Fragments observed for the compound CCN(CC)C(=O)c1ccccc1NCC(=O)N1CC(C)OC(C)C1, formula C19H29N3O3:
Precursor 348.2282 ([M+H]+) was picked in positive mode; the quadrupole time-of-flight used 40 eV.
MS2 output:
247.1446 14 [C14H19N2O2+] | 144.0814 3 [C10H10N+] |
134.0605 52 [C8H8NO+] | 132.0450 100 [C8H6NO+] |
128.1075 20 [C7H14NO+] | 126.0916 2 [C7H12NO+] |
116.1075 3 [C6H14NO+] | 116.0501 2 [C8H6N+] |
114.0918 4 [C6H12NO+] | 106.0658 2 [C7H8N+] |
98.0969 3 [C6H12N+] | 86.0607 6 [C4H8NO+] |
77.0393 2 [C6H5+]
CCS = 189.2
